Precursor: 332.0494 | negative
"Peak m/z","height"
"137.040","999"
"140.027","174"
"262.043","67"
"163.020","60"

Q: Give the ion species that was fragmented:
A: [M-H]-
Q: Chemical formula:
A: C17H13ClFNO3
Q: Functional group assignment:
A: amide, ketone, benzene ring, aryl fluoride, aryl chloride
Q: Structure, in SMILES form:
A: Cc1ccc(Cl)cc1NC(=O)C(=O)C=C(O)c1ccc(F)cc1
Q: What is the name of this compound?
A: SEC inhibitor KL-2
Q: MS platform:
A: Orbitrap ID-X
Q: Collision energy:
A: NCE 30
